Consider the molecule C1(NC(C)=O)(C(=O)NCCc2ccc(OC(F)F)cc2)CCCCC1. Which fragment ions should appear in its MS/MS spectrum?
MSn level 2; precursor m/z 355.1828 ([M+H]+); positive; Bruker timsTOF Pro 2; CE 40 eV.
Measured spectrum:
98.097 (100%) [C6H12N+]  121.065 (3%) [C8H9O+]  140.108 (31%) [C8H14NO+]  171.063 (19%) [C9H9F2O+]
